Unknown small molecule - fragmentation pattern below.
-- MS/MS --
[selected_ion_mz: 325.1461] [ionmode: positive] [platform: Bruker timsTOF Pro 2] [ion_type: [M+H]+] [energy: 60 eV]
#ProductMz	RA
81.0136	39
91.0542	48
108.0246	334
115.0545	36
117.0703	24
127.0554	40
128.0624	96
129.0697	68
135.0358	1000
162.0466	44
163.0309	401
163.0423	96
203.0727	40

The [M+H]+ assignment implies a neutral mass of 325.1461 - 1.0073 = 324.1388 Da.
Accurate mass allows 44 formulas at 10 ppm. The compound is C18H17FN4O (+0.6 ppm, 12 rings plus double bonds).
Product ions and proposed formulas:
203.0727 C10H8FN4+, loss of C8H10O
163.0309 C8H4FN2O+, loss of C10H14N2
162.0466 C8H5FN3+, loss of C10H13NO
135.0358 C7H4FN2+, loss of C11H14N2O
129.0697 C10H9+, loss of C8H9FN4O
115.0545 C9H7+, loss of C9H11FN4O
91.0542 C7H7+, loss of C11H11FN4O; benzyl/tropylium
Pieces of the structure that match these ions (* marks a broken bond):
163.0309 *C(=O)c1cc(F)cc2[nH]cnc12
135.0358 *c1cc(F)cc2[nH]cnc12
91.0542 *C(*)c1ccccc1
Formula C18H17FN4O - structure NC1CN(C(=O)c2cc(F)cc3[nH]cnc23)CC1c1ccccc1.
